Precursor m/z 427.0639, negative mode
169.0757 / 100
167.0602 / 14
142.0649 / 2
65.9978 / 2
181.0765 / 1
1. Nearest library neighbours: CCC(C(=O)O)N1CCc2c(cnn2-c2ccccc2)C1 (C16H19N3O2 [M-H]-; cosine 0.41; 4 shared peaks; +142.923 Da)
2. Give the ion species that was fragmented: [M-H]-
3. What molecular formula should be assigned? C20H17ClN4O3S
4. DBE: 14
5. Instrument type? Orbitrap ID-X
6. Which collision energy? NCE 60%
